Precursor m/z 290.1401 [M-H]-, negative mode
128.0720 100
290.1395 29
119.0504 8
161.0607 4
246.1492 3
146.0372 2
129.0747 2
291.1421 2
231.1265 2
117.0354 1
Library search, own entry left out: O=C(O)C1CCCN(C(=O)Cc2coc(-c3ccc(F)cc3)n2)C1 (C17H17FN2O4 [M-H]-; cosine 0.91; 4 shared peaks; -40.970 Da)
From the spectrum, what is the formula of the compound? C16H21NO4
Which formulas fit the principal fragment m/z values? 161.0607 C10H9O2-; 128.0720 C6H10NO2-; 119.0504 C8H7O-
Double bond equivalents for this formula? 7
Which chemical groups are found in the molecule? carboxylic acid, amide, methoxy, benzene ring, piperidine
Inferred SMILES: N1(C(=O)CCc2ccc(OC)cc2)CCCCC1C(=O)O
Instrument: Bruker timsTOF Pro 2
Which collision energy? stepped 20/40/60 eV
Collision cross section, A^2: 176.2
